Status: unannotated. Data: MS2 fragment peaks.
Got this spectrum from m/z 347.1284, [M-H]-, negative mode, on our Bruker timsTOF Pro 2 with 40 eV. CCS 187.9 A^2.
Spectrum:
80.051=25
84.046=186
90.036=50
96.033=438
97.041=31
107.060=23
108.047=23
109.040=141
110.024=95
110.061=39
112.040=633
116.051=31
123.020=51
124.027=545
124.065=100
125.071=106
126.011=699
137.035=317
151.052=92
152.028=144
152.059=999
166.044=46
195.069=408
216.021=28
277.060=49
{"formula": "C17H21ClN4O2", "smiles": "C1CN(c2ccccc2Cl)CCN1C(=O)Nc1c(C)noc1CC"}
